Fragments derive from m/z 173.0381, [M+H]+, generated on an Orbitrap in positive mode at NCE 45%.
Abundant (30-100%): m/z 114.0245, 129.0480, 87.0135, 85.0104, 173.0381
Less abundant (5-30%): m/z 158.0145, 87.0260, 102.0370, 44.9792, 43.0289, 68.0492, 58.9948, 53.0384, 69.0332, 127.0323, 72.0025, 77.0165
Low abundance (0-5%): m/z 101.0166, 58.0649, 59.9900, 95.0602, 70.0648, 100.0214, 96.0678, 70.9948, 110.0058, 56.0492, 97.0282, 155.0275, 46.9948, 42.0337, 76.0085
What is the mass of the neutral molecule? 172.0306
Molecular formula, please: C6H8N2O2S
RDBE: 4
Which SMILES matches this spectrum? CCc1nc(N)sc1C(=O)O
